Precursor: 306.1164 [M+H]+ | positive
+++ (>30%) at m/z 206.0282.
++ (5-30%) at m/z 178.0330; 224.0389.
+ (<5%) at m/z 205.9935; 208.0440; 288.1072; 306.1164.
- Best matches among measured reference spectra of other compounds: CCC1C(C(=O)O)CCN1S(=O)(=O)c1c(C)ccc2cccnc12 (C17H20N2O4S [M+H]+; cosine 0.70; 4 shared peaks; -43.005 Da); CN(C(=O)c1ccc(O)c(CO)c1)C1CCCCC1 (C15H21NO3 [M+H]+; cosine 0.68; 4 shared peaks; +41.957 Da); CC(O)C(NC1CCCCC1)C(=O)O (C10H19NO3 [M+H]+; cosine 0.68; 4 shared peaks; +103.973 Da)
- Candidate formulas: C8H21ClFN5O2S (+0.9 ppm), C16H19NO3S (+1.8 ppm), C12H18F2N3O2P (-4.4 ppm); 16 CHNOPSFCl formulas within 5 ppm
- Neutral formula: C16H19NO3S
- Molecular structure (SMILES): Cn1c(=O)c([S+]([O-])C2CCCCC2)c(O)c2ccccc21
- Instrument: Orbitrap ID-X
- Collision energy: NCE 20
